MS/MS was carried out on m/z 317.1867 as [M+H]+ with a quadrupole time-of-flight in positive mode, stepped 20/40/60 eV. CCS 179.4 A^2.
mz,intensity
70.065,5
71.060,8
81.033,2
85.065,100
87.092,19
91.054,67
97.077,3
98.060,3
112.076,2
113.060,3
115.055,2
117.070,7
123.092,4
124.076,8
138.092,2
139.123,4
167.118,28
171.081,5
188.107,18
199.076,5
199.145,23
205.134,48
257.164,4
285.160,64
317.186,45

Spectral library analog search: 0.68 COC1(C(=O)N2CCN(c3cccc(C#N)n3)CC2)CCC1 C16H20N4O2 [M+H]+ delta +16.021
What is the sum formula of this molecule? C18H24N2O3
Elemental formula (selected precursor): C18H25N2O3+
What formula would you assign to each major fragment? 285.160 C17H21N2O2+; 205.134 C12H17N2O+; 167.118 C9H15N2O+; 91.054 C7H7+; 85.065 C5H9O+
Are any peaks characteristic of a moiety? 91.054 = benzyl/tropylium
Top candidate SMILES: COC1(C(=O)N2CCN(C(=O)Cc3ccccc3)CC2)CCC1
